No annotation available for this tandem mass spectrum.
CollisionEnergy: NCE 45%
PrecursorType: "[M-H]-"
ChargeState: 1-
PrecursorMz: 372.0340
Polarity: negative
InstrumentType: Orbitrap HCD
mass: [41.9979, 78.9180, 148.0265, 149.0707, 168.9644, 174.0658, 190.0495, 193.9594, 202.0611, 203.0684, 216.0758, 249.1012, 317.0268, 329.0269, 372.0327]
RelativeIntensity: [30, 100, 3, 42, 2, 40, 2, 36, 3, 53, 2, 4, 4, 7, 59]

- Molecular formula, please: C17H16BrN3O2
- 2D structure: c1(=O)[nH]n2c(=O)c3c([nH]c2c1Cc1cccc(Br)c1)CCCC3
